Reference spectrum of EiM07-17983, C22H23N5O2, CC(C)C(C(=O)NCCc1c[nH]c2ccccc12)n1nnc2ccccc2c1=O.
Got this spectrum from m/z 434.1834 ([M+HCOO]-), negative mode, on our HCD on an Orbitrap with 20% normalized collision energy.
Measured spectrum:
- over 30%: 44.9976 141.0657 360.1692 388.1755
- 5 to 30%: 115.0866 131.0366 157.0758 185.0705 217.0965 232.0750
- up to 5%: 41.9979 132.0316 133.0395 174.0910 192.0803 202.0858 317.1151 342.1586
